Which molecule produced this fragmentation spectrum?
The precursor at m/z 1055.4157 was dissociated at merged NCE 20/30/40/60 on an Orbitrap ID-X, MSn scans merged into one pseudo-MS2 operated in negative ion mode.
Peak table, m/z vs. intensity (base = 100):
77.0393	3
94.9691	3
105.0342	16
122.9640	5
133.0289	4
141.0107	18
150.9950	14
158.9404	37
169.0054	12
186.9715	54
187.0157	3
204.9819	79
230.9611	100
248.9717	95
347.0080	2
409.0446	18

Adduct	[M-H]-
Formula	C52H74Cl2O18
Smiles	CCc1c(Cl)c(O)c(Cl)c(O)c1C(=O)OC1C(C)OC(OCC2=CC=CCC(O)C(C)=CC(CC)C(OC3OC(C)(C)C(OC(=O)C(C)C)C(O)C3O)C(C)=CC(C)=CCC(C(C)O)OC2=O)C(OC)C1O
Name	Fidaxomicin
Main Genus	Dactylosporangium
